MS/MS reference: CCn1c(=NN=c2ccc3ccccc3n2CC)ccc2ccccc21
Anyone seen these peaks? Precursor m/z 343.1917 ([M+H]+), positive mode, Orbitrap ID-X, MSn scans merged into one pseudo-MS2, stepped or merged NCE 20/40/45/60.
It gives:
{"masses": [343.1904, 270.1024, 171.0917, 169.0761, 146.0600, 144.0682, 128.0494, 117.0572], "heights": [100, 19, 89, 16, 18, 32, 35, 16]}
